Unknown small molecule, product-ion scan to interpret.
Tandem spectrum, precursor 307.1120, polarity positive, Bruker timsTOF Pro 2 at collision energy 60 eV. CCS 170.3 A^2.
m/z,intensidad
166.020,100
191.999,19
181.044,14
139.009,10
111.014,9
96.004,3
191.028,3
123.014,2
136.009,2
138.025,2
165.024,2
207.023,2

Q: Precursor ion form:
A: [M+H]+
Q: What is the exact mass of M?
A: 306.1038
Q: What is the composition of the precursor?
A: C15H19N2O3S+
Q: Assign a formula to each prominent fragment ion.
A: 191.999 C8H4N2O2S+, 181.044 C8H9N2OS+, 166.020 C7H6N2OS+
Q: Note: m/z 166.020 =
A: C7H6N2OS+
Q: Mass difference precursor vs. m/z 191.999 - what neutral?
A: C7H15O
Q: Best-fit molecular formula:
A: C15H18N2O3S
Q: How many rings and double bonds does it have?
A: 8
Q: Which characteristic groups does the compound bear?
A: amide, methoxy, benzene ring, thiazole
Q: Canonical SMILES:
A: COc1cccc2sc(NC(=O)C3CCCOC3C)nc12
